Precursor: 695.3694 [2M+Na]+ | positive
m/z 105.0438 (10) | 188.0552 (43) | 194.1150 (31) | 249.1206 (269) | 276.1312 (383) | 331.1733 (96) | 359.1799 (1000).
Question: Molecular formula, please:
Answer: C15H24N6O3
Question: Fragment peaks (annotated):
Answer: 194.1150 C9H17NNaO2+
Question: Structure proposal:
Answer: CC1CN(C(=O)NCc2nnnn2C2CC2)CC2(CCCOC2)O1
Question: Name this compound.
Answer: N-[(1-cyclopropyl-1H-1,2,3,4-tetrazol-5-yl)methyl]-2-methyl-1,8-dioxa-4-azaspiro[5.5]undecane-4-carboxamide
Question: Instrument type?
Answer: Bruker timsTOF Pro 2
Question: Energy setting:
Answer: 60 eV
Question: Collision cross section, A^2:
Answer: 251.3
